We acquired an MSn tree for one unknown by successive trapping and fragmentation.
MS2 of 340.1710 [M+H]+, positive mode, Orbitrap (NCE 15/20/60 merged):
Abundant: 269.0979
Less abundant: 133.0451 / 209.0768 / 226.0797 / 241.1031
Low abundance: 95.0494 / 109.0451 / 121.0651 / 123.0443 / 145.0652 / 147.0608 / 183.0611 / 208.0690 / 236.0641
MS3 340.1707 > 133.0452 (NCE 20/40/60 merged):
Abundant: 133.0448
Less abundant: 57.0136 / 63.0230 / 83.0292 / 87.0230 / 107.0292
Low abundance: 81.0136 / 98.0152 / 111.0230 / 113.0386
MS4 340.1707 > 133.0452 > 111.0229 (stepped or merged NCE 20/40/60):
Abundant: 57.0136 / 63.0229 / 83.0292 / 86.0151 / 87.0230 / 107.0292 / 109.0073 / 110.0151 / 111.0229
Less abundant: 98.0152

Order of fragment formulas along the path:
C21H23FNO2+ -(C12H17NO2)-> C9H6F+ -(FH3)-> C9H3+
FORMULA: C21H22FNO2
SMILES: COc1ccc2c(c1)C(c1ccc(F)cc1)=C(CN1CCCC1)CO2
